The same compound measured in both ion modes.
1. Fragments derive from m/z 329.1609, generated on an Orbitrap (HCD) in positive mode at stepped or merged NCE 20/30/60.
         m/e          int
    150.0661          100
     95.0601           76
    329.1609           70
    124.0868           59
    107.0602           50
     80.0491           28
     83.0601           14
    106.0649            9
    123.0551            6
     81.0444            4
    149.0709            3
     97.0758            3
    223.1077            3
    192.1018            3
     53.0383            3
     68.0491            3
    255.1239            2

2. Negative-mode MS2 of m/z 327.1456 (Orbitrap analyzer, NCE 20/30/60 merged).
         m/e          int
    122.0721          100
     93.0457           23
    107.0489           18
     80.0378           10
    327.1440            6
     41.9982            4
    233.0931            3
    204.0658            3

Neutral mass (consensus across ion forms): 328.1536 from 329.1609 as [M+H]+, 328.1529 from 327.1456 as [M-H]-
1. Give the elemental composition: C17H20N4O3
2. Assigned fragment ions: from the [M-H]- precursor, 122.0721 C6H8N3-; 107.0489 C5H5N3-; 93.0457 C5H5N2-; 80.0378 C4H4N2-; 41.9982 CNO-
3. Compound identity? ETHYL 2-[4-({1H,4H,5H,6H,7H-IMIDAZO[4,5-C]PYRIDINE-5-CARBONYL}AMINO)PHENYL]ACETATE
4. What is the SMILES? CCOC(=O)Cc1ccc(NC(=O)N2CCc3nc[nH]c3C2)cc1
